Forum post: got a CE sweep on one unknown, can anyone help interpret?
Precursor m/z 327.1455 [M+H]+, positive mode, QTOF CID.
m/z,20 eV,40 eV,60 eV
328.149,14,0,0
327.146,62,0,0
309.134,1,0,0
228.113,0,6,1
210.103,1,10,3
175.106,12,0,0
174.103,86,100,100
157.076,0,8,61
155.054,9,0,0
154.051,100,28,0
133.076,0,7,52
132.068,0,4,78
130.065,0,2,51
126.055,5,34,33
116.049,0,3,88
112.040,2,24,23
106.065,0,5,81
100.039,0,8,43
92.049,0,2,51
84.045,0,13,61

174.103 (C10H12N3+) becomes the base peak at high energy, while 154.051 (C7H8NO3+) holds that role at low energy.
Give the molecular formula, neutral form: C17H18N4O3
Q: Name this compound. 3-(2,5-dioxopyrrolidin-1-yl)-N-[3-(5-methyl-1H-pyrazol-1-yl)phenyl]propanamide
SMILES: Cc1ccnn1-c1cccc(NC(=O)CCN2C(=O)CCC2=O)c1
